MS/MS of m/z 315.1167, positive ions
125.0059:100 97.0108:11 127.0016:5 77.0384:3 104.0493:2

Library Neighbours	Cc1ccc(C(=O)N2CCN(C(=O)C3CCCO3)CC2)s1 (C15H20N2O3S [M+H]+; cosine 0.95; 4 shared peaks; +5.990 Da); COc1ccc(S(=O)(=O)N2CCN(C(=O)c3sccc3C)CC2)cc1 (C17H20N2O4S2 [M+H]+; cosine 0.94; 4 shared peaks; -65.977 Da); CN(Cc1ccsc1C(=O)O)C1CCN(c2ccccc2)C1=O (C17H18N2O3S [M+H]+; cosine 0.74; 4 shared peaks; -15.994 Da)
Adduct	[M+H]+
Formula	C17H18N2O2S
Precursor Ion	C17H19N2O2S+
Smiles	Cc1ccc(C(=O)NC2CC2)cc1NC(=O)c1sccc1C
Name	N-[5-(cyclopropylcarbamoyl)-2-methylphenyl]-3-methylthiophene-2-carboxamide
Instrument	Bruker timsTOF Pro 2
Collision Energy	60 eV
Ccs	179.2
